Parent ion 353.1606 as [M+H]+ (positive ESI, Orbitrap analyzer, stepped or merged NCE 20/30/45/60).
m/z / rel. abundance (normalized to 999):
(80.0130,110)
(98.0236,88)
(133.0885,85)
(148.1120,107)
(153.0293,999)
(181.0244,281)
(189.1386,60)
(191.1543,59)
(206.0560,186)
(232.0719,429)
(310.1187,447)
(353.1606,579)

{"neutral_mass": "352.1535", "precursor_ion": "C19H21N4O3+", "fragments": "310.1187 C17H16N3O3+, 232.0719 C11H10N3O3+, 206.0560 C9H8N3O3+, 148.1120 C10H14N+, 133.0885 C9H11N+", "formula": "C19H20N4O3", "rdbe": "12", "smiles": "Cc1cccc(N2CCN(C(=O)c3ccc4oc(=O)[nH]c4n3)CC2)c1C", "name": "5-[4-(2,3-dimethylphenyl)piperazine-1-carbonyl]-2H,3H-[1,3]oxazolo[4,5-b]pyridin-2-one"}
